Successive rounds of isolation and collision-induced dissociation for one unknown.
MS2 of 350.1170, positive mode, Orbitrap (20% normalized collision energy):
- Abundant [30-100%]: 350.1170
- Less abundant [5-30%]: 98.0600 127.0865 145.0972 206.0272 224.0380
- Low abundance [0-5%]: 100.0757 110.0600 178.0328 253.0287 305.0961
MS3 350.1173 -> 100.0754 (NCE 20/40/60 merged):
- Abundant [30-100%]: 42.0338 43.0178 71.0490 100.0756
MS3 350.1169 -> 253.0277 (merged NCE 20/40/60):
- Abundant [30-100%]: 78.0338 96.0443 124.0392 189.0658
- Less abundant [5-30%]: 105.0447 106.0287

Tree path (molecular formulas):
C16H20N3O4S+ -(C11H10N2O3S)-> C5H10NO+
Question: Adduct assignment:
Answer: [M+H]+
Question: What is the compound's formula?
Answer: C16H19N3O4S
Question: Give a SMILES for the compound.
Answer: Cc1oc(-c2cccs2)nc1CC(=O)N1CCC(O)(C(N)=O)CC1
